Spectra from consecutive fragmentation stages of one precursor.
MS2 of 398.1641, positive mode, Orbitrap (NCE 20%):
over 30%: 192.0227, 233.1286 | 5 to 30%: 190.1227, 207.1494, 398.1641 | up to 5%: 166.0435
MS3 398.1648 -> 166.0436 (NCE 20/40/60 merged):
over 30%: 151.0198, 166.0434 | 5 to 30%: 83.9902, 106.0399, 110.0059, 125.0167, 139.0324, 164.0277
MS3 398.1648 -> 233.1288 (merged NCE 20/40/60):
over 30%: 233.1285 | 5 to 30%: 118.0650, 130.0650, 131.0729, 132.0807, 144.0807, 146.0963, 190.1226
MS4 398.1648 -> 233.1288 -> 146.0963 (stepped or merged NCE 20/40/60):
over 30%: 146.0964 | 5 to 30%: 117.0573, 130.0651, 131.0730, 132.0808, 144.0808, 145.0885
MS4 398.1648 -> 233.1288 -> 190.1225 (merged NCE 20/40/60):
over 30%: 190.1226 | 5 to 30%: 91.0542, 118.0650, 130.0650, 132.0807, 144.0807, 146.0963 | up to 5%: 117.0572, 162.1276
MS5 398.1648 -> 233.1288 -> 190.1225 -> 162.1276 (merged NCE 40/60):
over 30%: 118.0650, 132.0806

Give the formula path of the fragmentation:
C20H24N5O2S+ -(C13H16N2O2)-> C7H8N3S+
C20H24N5O2S+ -(C7H7N3S)-> C13H17N2O2+ -(C3H5NO2)-> C10H12N+
C20H24N5O2S+ -(C7H7N3S)-> C13H17N2O2+ -(CHNO)-> C12H16NO+ -(CO)-> C11H16N+
Question: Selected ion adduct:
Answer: [M+H]+
Question: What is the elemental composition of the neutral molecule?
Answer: C20H23N5O2S
Question: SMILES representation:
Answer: CNc1c(C(=O)NCCc2ccccc2N2CCOCC2)sc2nccnc12
